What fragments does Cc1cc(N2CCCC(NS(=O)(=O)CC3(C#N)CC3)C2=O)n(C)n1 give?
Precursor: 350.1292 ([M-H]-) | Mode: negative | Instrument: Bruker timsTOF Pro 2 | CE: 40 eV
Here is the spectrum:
m_z = [63.963, 64.970, 80.051, 110.073, 136.088, 144.013, 150.103, 159.023, 163.078, 163.087, 177.113, 179.131, 322.135, 350.128]
int = [60, 14, 80, 34, 3, 100, 4, 91, 2, 8, 9, 78, 48, 13]
ion = ["O2S-", "HO2S-", "C5H6N-", "C5H8N3-", "C7H10N3-", "C5H6NO2S-", "C8H12N3-", "C5H7N2O2S-", "", "C9H11N2O-", "C9H13N4-", "C9H15N4-", "C14H20N5O2S-", "C15H20N5O3S-"]
CCS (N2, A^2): 183.5
